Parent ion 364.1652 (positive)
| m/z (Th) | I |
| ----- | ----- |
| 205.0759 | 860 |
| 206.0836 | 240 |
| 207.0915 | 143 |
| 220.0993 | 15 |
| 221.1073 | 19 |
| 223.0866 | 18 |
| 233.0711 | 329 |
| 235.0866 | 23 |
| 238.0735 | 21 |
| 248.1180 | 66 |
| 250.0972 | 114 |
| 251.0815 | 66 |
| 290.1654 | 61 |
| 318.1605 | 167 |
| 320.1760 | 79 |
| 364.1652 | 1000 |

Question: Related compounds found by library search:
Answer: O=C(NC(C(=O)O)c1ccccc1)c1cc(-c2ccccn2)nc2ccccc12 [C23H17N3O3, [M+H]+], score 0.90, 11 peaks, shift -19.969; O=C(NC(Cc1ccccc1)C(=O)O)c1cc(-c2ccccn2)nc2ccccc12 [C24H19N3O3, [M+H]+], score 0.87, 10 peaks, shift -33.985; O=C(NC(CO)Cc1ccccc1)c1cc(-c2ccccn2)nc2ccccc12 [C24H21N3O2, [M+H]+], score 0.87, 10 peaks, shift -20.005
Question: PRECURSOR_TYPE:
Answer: [M+H]+
Question: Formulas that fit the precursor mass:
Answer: C21H21N3O3 (-1.0 ppm), C14H26F4NO3P (-2.0 ppm), C14H21N9OS (-2.9 ppm), C16H24F3N3OS (-3.6 ppm), C18H22FN3O4 (-4.2 ppm); 32 CHNOPSFCl formulas within 5 ppm
Question: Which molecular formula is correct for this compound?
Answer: C21H21N3O3
Question: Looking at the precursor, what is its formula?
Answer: C21H22N3O3+
Question: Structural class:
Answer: Amino acids, peptides, and analogues
Question: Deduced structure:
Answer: CC(C)CC(NC(=O)c1cc(-c2ccccn2)nc2ccccc12)C(=O)O
Question: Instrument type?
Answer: Orbitrap ID-X
Question: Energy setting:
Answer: stepped or merged NCE 20/45/60
